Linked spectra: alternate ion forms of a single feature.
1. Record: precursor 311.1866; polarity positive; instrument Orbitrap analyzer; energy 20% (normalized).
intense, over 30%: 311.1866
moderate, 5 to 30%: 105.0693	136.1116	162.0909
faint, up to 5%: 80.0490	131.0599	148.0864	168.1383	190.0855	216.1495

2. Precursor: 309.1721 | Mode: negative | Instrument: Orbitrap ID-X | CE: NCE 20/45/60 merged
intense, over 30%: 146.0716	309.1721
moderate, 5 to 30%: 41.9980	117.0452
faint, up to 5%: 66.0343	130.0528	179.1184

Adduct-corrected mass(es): 310.1793 from 311.1866 as [M+H]+; 310.1794 from 309.1721 as [M-H]-.
1. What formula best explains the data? C18H22N4O
2. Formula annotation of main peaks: from the [M-H]- precursor, 146.0716 C8H8N3-; 130.0528 C8H6N2-; 117.0452 C7H5N2-; 66.0343 C4H4N-; 41.9980 CNO-
3. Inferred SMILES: n1c(CNC(=O)C(CC(C)C)n2cccc2)[nH]c2ccccc12
